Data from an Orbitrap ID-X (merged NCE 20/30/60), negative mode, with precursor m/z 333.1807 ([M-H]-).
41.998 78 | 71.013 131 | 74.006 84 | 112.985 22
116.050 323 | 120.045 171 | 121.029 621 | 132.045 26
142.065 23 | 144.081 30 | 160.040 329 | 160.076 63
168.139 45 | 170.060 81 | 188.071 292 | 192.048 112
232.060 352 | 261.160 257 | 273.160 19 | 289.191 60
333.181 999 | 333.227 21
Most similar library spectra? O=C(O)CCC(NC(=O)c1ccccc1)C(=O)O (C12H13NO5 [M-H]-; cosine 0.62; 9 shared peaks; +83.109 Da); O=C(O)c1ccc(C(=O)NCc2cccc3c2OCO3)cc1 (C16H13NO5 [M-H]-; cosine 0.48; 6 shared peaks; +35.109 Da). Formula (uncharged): C18H26N2O4. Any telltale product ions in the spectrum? 41.998 = cyanate. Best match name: proglumide. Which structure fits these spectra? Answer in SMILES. CCCN(CCC)C(=O)C(CCC(=O)O)NC(=O)c1ccccc1.
